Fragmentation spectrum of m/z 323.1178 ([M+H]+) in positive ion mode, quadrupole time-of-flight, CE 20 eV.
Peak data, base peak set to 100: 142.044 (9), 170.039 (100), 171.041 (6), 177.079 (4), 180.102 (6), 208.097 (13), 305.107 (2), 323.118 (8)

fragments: 208.097 C11H14NO3+, 180.102 C10H14NO2+, 170.039 C6H8N3OS+, 142.044 C5H8N3S+
formula: C14H18N4O3S
groups: amide; methoxy; thioether; benzene ring
smiles: COc1ccc(OC)c(NC(=O)C(C)Sc2nncn2C)c1
